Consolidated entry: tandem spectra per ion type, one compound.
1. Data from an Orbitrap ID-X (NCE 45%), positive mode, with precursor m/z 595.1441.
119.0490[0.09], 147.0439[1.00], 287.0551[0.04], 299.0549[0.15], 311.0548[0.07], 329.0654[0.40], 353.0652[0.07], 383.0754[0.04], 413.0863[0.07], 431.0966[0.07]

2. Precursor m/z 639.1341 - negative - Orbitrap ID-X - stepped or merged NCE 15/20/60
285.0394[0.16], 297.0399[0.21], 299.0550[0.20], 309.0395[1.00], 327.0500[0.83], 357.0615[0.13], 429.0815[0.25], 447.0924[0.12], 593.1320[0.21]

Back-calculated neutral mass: 594.1368 from 595.1441 as [M+H]+, 594.1359 from 639.1341 as [M+HCOO]-.
{"formula": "C30H26O13", "fragments": "from the [M+HCOO]- precursor, 429.0815 C21H17O10-; 327.0500 C17H11O7-; 309.0395 C17H9O6-; 299.0550 C16H11O6-; 297.0399 C16H9O6-", "np_class": "Shikimates and Phenylpropanoids; Flavonoids", "name": "Orientin-2''-O-p-trans-coumarate", "smiles": "O=C(C=Cc1ccc(O)cc1)OC1C(c2c(O)cc(O)c3c(=O)cc(-c4ccc(O)c(O)c4)oc23)OC(CO)C(O)C1O"}
